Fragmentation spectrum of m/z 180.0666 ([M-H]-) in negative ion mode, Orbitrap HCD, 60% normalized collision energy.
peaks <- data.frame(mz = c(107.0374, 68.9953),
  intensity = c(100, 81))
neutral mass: 181.0739
candidate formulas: C9H11NO3 (-0.1 ppm), C7H13F2NS (+1.1 ppm), C4H12ClN5O (+4.6 ppm)
formula: C9H11NO3
fragments: 107.0374 C6H5NO-
smiles: O=C(O)c1cc(CC)c(=O)n(C)c1
